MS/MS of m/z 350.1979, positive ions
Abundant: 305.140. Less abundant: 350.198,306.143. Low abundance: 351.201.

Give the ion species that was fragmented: [M+H]+. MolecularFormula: C20H23N5O. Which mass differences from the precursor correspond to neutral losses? C2H7N (dimethylamine or ethylamine) to 305.140. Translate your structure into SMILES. CN(C)CCN(Cc1ccncc1)C(=O)c1cccc(-n2cccn2)c1. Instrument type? Bruker timsTOF Pro 2. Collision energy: 20 eV. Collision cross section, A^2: 189.0.
